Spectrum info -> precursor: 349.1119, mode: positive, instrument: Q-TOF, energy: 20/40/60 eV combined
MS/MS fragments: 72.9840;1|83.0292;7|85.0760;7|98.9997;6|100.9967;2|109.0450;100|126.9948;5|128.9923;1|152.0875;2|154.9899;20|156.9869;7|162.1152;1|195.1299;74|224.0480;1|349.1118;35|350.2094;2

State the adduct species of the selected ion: [M+H]+
Formula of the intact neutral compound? C18H18ClFN2O2
Substructures: amide, phenol, tertiary amine, benzene ring, piperazine, aryl fluoride, aryl chloride
Structure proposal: O=C(c1cc(Cl)ccc1O)N1CCN(Cc2ccccc2F)CC1
Can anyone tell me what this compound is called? 4-chloro-2-{4-[(2-fluorophenyl)methyl]piperazine-1-carbonyl}phenol
